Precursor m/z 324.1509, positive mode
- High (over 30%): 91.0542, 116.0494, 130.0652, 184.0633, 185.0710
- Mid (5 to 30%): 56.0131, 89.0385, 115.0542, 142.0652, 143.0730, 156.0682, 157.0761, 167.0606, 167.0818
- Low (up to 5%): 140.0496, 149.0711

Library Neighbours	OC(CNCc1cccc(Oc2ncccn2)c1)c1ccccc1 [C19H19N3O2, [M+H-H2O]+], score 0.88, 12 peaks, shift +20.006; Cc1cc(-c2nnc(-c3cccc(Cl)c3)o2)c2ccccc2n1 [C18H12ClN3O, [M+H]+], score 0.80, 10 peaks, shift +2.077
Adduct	[M+H]+
Neutral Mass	323.1434
Candidate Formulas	C19H18FN3O (+0.7 ppm), C13H23ClF5N (-0.9 ppm), C18H23ClFNO (-4.9 ppm); 19 CHNOPSFCl formulas within 5 ppm
Formula	C19H18FN3O
Precursor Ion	C19H19FN3O+
Rdbe	12
Class	Organic oxygen compounds > Organooxygen compounds > Ethers
Smiles	Fc1ccccc1CCNCc1cccc(Oc2ncccn2)c1
Instrument	Orbitrap ID-X
Collision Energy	NCE 60%
